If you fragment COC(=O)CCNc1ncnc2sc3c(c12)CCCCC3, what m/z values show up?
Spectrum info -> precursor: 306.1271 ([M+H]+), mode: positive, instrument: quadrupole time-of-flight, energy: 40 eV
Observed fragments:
large: m/z 232.091 [C12H14N3S+]
medium: m/z 188.054 [C11H10NS+],220.091 [C11H14N3S+],306.127 [C15H20N3O2S+]
small: m/z 203.064 [C11H11N2S+],204.060 [C10H10N3S+],221.090
